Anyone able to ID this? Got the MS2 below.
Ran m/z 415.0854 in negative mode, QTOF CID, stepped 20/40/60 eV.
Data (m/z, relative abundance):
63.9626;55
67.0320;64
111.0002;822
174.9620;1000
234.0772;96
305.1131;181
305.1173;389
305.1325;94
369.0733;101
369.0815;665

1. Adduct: [M+HCOO]-
2. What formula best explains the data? C15H19ClN4O3S
3. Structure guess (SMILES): CN(CC(=O)NCCCn1ccnc1)S(=O)(=O)c1ccc(Cl)cc1
4. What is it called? N-[3-(1H-imidazol-1-yl)propyl]-2-(N-methyl-4-chlorobenzenesulfonamido)acetamide
